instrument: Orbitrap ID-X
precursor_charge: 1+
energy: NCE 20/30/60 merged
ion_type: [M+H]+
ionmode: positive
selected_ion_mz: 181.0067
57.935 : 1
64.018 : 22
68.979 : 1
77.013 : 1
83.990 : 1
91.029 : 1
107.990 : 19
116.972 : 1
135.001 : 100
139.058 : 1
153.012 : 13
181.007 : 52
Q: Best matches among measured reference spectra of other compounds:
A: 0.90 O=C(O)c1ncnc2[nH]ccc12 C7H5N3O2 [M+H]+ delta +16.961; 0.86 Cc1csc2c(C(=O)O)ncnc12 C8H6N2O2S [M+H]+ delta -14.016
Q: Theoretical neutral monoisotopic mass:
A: 179.9993
Q: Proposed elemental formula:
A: C7H4N2O2S
Q: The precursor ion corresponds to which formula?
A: C7H5N2O2S+
Q: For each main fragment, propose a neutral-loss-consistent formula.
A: 153.012 C6H5N2OS+, 135.001 C6H3N2S+
Q: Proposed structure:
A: O=C(O)c1ncnc2sccc12
Q: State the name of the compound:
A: thieno[2,3-d]pyrimidine-4-carboxylic acid
